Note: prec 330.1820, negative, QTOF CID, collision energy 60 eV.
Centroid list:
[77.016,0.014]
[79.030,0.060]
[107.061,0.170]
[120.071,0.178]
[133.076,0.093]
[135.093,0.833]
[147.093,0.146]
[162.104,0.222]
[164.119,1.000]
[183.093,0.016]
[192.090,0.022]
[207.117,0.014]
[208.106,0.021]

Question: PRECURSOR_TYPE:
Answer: [M-H]-
Question: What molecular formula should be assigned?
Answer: C18H25N3O3
Question: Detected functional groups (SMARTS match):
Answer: ester; amide; piperidine; imidazole
Question: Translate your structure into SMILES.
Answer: C1(C(=O)N2CCC(c3nc(C)c(C(=O)OCC)[nH]3)CC2)CC=CC1
